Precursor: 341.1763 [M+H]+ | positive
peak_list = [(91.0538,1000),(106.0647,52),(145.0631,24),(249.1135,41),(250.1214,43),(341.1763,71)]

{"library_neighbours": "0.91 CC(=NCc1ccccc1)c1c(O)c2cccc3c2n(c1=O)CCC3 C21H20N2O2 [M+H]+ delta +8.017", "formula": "C22H20N4", "class": "Organoheterocyclic compounds > Diazanaphthalenes > Benzodiazines", "groups": "benzene ring; pyrimidine", "smiles": "C(Nc1nc(NCc2ccccc2)nc2ccccc12)c1ccccc1", "name": "DBeQ", "instrument": "Orbitrap ID-X", "collision_energy": "NCE 45%"}
